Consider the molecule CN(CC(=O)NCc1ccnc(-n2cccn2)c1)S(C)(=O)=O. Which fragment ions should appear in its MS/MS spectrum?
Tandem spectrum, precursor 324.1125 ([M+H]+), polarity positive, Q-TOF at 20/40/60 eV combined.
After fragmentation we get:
```text
91.042  46 (C6H5N+),
117.058  50,
122.028  269 (C3H8NO2S+),
130.066  60,
131.065  59,
133.040  24 (C7H5N2O+),
145.064  25,
146.072  26 (C8H8N3+),
158.072  51 (C9H8N3+),
159.080  272,
173.083  46 (C9H9N4+),
174.090  31,
175.098  53 (C9H11N4+),
185.083  111 (C10H9N4+),
201.078  132 (C10H9N4O+),
246.135  30 (C12H16N5O+),
324.113  1000 (C13H18N5O3S+)
```
